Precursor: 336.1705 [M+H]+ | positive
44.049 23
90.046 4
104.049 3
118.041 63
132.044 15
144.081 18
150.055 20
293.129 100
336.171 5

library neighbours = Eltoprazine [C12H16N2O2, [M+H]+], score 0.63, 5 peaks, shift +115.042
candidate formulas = C20H21N3O2 (-0.5 ppm), C12H23ClFN7O (-1.3 ppm), C17H25ClF3N (+1.4 ppm), C13H21N9S (-2.5 ppm), C14H27Cl2N5 (-3.4 ppm); 19 CHNOPSFCl formulas within 5 ppm
formula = C20H21N3O2
fragments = 293.129 C18H17N2O2+, 118.041 C8H6O+, 44.049 C2H6N+
rdbe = 12
class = N-alkylindoles
smiles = CN1CCc2c(c3ccccc3n2Cc2ccc(C(=O)NO)cc2)C1
name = Tubastatin A
instrument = Orbitrap ID-X
collision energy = stepped or merged NCE 15/20/60
